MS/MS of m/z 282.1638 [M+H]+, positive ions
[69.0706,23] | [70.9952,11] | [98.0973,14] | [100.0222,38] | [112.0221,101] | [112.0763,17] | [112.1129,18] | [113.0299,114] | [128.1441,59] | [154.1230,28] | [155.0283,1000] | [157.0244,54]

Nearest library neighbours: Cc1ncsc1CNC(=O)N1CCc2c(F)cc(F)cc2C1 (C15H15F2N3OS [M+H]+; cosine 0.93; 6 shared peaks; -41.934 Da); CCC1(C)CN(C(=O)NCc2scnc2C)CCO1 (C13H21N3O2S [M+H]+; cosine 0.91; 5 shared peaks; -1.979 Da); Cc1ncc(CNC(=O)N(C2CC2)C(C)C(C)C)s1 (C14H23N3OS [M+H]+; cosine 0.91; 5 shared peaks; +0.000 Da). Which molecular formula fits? C14H23N3OS. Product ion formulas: 155.0283 C6H7N2OS+, 128.1441 C8H18N+, 113.0299 C5H7NS+, 112.0221 C5H6NS+, 100.0222 C4H6NS+. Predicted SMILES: Cc1ncc(CNC(=O)N2CCC(C(C)C)CC2)s1. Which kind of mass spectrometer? Bruker timsTOF Pro 2. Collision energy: 40 eV. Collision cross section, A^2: 174.2.
